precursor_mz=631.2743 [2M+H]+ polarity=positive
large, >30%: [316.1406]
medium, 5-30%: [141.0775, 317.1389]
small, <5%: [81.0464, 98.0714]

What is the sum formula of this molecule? C15H17N5O3. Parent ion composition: C30H35N10O6+. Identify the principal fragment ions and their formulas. 316.1406 C15H18N5O3+; 141.0775 C5H9N4O+; 98.0714 C4H8N3+. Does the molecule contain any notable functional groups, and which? lactam; urea; benzene ring; pyrazole. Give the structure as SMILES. CC(NC(=O)NCc1cc[nH]n1)c1ccc2c(c1)NC(=O)CO2. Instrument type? Bruker timsTOF Pro 2. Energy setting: 20 eV. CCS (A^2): 219.8.
